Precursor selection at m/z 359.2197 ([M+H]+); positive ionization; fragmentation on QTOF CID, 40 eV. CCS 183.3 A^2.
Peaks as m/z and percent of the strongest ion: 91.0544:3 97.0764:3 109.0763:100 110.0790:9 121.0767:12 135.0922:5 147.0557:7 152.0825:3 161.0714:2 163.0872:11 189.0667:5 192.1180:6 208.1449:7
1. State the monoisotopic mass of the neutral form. 358.2117
2. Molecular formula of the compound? C18H26N6O2
3. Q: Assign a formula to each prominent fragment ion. 208.1449 C11H18N3O+, 163.0872 C9H11N2O+, 147.0557 C8H7N2O+, 121.0767 C7H9N2+, 109.0763 C6H9N2+
4. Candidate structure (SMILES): CCN1C(=O)CCC(C(=O)NCc2cn(C)nc2C)C1c1ccnn1C
